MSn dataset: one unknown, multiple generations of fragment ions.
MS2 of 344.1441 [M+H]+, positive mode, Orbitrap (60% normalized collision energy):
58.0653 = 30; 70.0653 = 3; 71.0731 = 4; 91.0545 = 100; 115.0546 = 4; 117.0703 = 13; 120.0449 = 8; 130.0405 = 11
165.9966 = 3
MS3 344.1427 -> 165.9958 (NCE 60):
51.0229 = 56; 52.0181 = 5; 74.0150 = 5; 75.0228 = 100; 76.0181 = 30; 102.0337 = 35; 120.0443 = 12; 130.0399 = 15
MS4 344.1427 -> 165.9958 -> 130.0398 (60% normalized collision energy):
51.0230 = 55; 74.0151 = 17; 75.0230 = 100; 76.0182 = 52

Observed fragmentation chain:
C18H22N3O2S+ -(C11H18N2)-> C7H4NO2S+
Q: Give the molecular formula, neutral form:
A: C18H21N3O2S
Q: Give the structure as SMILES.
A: CN(C)CC(Cc1ccccc1)NS(=O)(=O)c1ccc(C#N)cc1
